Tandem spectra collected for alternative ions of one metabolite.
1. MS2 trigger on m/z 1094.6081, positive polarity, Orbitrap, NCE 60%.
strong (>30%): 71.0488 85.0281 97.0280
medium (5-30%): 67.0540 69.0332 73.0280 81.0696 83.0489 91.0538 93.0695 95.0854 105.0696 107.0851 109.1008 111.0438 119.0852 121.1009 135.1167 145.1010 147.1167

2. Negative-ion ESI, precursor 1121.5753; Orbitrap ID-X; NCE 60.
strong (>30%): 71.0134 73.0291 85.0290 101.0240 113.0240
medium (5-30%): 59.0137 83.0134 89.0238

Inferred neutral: 1076.5743 from 1094.6081 as [M+NH4]+, 1076.5771 from 1121.5753 as [M+HCOO]-
Formula: C53H88O22
Fragments: from the [M+HCOO]- precursor, 113.0240 C5H5O3-, 101.0240 C4H5O3-, 85.0290 C4H5O2-, 73.0291 C3H5O2-, 71.0134 C3H3O2-
Class: Triterpenoids
Smiles: CC1OC(OC2C(OC3COC(OC4CCC5(C)C(CCC6(C)C5CCC57OCC8(CCC(C)(CO)CC85)C(O)CC67C)C4(C)C)C(OC4OC(CO)C(O)C(O)C4O)C3O)OC(CO)C(O)C2O)C(O)C(O)C1O
Name: ardisicrenoside A
